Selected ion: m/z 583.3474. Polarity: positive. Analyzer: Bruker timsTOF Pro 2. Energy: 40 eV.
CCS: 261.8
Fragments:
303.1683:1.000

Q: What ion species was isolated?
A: [2M+Na]+
Q: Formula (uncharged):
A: C15H24N2O3
